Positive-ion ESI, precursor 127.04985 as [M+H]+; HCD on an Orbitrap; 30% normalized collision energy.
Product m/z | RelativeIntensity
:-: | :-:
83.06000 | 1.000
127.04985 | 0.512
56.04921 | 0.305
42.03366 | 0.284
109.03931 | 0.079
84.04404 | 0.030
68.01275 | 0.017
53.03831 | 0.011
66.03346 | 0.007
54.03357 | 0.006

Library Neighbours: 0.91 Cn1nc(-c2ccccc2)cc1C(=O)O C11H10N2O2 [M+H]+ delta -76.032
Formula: C5H6N2O2
Fragments: 109.03931 C5H5N2O+; 83.06000 C4H7N2+
Neutral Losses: H2O (water) to 109.03931; CO2 (carbon dioxide) to 83.06000
Smiles: Cc1[nH]ncc1C(=O)O
